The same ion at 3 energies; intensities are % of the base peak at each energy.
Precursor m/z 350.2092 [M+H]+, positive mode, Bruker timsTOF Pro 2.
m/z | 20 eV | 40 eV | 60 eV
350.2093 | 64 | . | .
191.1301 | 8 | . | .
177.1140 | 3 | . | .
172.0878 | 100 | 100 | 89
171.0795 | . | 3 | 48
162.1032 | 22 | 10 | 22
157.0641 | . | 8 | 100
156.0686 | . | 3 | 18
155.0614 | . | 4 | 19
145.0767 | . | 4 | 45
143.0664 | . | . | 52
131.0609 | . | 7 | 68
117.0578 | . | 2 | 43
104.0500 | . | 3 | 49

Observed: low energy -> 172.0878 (C10H10N3+) base peak; high energy -> 157.0641 (C9H7N3+) base peak.
Can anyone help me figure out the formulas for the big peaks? 172.0878 C10H10N3+; 171.0795 C10H9N3+; 162.1032 C9H12N3+; 157.0641 C9H7N3+; 156.0686 C10H8N2+; 155.0614 C10H7N2+; 145.0767 C9H9N2+; 131.0609 C8H7N2+. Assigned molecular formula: C19H23N7. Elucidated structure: Cn1cc(CNCC2CCCN2c2cccnn2)c(-c2ccncc2)n1.
